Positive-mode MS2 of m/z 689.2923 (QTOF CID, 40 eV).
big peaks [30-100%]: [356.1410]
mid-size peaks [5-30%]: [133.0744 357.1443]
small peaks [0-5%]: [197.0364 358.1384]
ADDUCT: [2M+Na]+
PRECURSOR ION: C34H46N6NaO4S2+
FORMULA: C17H23N3O2S
SMILES: CCc1cccc2c1N(S(=O)(=O)c1cn(C(C)C)cn1)CCC2
